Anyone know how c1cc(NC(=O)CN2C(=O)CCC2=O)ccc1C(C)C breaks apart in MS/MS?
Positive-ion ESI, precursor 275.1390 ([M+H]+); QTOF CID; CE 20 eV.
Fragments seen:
84.0447: 12.2
112.0402: 100.0
136.1128: 18.0
140.0352: 31.5
257.1284: 17.9
275.1391: 10.6
